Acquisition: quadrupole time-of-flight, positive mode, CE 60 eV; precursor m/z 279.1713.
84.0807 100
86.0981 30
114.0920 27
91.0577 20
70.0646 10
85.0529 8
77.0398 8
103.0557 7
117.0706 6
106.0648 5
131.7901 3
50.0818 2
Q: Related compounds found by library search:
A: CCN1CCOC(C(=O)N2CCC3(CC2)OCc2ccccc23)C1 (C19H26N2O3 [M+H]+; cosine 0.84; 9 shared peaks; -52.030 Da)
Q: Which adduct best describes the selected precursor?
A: [M+H]+
Q: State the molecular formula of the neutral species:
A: C15H22N2O3
Q: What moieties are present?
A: amide; alcohol; tertiary amine; benzene ring; morpholine
Q: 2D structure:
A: CCN1CCOC(C(=O)Nc2ccc(CCO)cc2)C1
Q: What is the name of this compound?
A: 4-ethyl-N-[4-(2-hydroxyethyl)phenyl]morpholine-2-carboxamide
